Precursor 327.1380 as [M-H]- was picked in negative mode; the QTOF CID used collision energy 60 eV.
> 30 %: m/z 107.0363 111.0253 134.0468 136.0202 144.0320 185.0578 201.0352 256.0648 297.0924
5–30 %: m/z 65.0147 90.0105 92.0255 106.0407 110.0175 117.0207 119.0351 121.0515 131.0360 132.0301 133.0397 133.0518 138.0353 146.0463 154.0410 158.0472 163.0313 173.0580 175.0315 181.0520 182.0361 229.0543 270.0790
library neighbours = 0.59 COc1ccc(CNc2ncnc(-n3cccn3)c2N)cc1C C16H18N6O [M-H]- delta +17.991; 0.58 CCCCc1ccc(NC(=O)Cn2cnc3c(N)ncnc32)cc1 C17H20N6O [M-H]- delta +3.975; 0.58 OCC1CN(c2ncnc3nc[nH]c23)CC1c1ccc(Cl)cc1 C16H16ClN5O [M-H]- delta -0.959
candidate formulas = C16H17FN6O (+1.5 ppm), C15H22ClFN4O (-4.1 ppm), C11H20N8O2S (+7.0 ppm), C18H26ClFS (+7.6 ppm); 50 CHNOPSFCl formulas within 10 ppm
formula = C16H17FN6O
fragments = 297.0924 C14H10FN6O-, 185.0578 C8H5N6-, 158.0472 C7H4N5-, 111.0253 C6H4FO-, 107.0363 C4H3N4-
smiles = COc1ccc(C(C)Nc2ncnc(-n3cccn3)c2N)cc1F
